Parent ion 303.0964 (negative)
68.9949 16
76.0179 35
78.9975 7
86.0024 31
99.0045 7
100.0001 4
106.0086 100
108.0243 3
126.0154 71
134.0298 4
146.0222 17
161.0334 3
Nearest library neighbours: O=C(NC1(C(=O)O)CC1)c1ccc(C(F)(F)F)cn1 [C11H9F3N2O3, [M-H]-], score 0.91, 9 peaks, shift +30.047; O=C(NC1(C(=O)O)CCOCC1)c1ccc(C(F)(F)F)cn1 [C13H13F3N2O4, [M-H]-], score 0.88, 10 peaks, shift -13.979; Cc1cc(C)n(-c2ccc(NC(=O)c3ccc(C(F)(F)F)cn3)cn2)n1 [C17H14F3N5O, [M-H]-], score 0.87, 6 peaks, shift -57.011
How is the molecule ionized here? [M-H]-
What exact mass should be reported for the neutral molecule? 304.1035
Chemical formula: C13H15F3N2O3
Major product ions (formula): 146.0222 C6H3F3N-, 126.0154 C6H2F2N-, 108.0243 C6H3FN-, 106.0086 C6HFN-, 86.0024 C6N-, 76.0179 C5H2N-, 68.9949 CF3-
Please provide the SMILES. CCC(C)C(NC(=O)c1ccc(C(F)(F)F)cn1)C(=O)O
Proper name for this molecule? (2S,3S)-3-methyl-2-{[5-(trifluoromethyl)pyridin-2-yl]formamido}pentanoic acid
Instrument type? Bruker timsTOF Pro 2
Which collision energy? 60 eV
CCS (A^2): 182.4
